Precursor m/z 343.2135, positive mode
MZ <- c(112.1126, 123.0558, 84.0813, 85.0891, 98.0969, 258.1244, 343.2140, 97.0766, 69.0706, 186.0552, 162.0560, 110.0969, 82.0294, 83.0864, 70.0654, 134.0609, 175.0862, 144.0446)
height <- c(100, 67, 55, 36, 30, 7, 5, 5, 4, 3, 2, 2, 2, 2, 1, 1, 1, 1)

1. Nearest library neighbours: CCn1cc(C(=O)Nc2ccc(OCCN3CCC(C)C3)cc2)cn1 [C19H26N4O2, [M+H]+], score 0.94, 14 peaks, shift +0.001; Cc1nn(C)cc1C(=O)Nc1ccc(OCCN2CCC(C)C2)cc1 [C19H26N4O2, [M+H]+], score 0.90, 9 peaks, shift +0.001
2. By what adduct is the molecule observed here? [M+H]+
3. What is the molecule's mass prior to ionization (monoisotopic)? 342.2056
4. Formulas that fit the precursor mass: C14H29F3N4S (-0.8 ppm), C19H26N4O2 (+1.9 ppm), C14H32FN2O4P (-6.3 ppm), C19H31FO2S (+9.8 ppm), C9H30N10S2 (-10.0 ppm); 35 CHNOPSFCl formulas within 10 ppm
5. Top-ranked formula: C19H26N4O2
6. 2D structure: Cc1c(C(=O)Nc2ccc(OCCN3CCC(C)C3)cc2)cnn1C
7. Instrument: Bruker timsTOF Pro 2
8. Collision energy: 40 eV
9. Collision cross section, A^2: 185.3
